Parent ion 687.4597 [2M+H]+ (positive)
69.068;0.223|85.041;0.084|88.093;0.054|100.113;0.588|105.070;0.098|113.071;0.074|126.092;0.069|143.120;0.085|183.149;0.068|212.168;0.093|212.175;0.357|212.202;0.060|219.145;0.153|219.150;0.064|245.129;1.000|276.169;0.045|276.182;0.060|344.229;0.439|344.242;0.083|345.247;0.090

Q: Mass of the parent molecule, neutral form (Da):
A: 343.2260
Q: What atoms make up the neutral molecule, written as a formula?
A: C20H29N3O2
Q: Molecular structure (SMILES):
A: CN(CC1CCC1)C(=O)NC1CCN(C(=O)CCc2ccccc2)C1
Q: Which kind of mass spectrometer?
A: Bruker timsTOF Pro 2
Q: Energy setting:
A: 60 eV
Q: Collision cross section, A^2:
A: 271.3
